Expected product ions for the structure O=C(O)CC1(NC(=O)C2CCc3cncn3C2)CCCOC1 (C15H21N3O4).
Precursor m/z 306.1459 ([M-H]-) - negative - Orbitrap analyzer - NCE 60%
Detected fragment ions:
{"m_z": [41.9981,59.0133,80.0375,93.0453,106.0532,121.0766,134.0720,135.0558,141.0552,146.0718,158.0818,164.0823], "i": [100,4,17,12,2,47,4,3,2,8,7,23]}
